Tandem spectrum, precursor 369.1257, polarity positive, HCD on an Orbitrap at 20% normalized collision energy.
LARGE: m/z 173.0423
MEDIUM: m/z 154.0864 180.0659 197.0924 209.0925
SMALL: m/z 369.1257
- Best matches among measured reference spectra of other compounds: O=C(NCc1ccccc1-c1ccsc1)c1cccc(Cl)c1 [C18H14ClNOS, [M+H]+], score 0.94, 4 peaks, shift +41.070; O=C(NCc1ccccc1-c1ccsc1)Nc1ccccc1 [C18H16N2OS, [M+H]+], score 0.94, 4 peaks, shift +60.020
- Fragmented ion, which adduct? [M+H]+
- Formula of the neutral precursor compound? C20H20N2O3S
- Key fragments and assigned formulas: 197.0924 C9H13N2O3+; 180.0659 C9H10NO3+; 173.0423 C11H9S+
- Deduced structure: O(C)c1cc(NC(=O)NCc2ccccc2-c2ccsc2)cc(OC)c1
